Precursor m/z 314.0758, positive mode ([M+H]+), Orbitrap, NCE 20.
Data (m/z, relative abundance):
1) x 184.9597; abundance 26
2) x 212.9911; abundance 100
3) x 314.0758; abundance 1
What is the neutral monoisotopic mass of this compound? 313.0677
What's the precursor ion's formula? C14H21BrNO2+
Main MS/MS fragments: 212.9911 C9H10BrO+; 184.9597 C7H6BrO+
Propose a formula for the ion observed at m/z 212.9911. C9H10BrO+
Product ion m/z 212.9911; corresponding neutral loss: C5H11NO
Based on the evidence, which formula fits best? C14H20BrNO2
Hydrogen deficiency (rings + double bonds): 5
Groups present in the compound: secondary amine; benzene ring; aryl bromide
What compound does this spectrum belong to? N-(3-bromo-4-ethoxybenzyl)-N-(tetrahydro-2-furanylmethyl)amine
Can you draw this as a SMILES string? C1CCOC1CNCc1ccc(OCC)c(Br)c1
